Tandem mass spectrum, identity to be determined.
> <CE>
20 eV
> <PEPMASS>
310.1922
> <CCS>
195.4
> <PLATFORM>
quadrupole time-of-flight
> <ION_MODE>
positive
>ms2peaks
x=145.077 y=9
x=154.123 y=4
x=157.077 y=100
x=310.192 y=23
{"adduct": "[M+H]+", "neutral_mass": "309.1841", "precursor_ion": "C19H24N3O+", "formula": "C19H23N3O", "rdbe": "10", "smiles": "O=C(NCc1ccc(-c2c[nH]cn2)cc1)C1CCC2(CC1)CC2", "name": "N-{[4-(1H-imidazol-4-yl)phenyl]methyl}spiro[2.5]octane-6-carboxamide"}
